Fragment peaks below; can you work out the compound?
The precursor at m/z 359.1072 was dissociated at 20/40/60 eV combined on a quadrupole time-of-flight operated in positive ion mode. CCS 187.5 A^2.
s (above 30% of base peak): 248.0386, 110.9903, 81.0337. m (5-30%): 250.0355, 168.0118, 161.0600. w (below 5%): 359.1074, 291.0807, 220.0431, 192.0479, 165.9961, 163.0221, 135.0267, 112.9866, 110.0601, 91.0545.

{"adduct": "[M+H]+", "formula": "C18H18N2O4S", "name": "N2,N5-bis[(furan-2-yl)methyl]-N2,N5-dimethylthiophene-2,5-dicarboxamide", "smiles": "CN(Cc1ccco1)C(=O)c1ccc(C(=O)N(C)Cc2ccco2)s1"}
